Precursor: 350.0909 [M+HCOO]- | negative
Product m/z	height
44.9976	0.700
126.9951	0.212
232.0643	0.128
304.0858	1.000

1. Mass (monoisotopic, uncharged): 305.0931
2. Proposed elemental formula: C15H16ClN3O2
3. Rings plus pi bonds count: 9
4. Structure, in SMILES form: Cc1cc(CNC(=O)C(C)Oc2cccc(Cl)c2)ncn1
5. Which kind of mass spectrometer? Orbitrap ID-X
6. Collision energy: 15% (normalized)
